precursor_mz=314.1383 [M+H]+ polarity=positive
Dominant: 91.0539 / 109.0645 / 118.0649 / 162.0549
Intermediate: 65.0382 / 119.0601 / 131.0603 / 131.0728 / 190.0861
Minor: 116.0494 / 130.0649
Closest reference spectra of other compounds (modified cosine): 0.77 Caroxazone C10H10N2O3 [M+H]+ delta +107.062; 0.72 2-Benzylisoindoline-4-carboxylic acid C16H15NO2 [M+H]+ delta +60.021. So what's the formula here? C18H19NO4. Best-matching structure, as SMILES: COc1ccccc1OCCCn1c(=O)oc2ccc(C)cc21. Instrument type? Orbitrap ID-X. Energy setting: NCE 60.
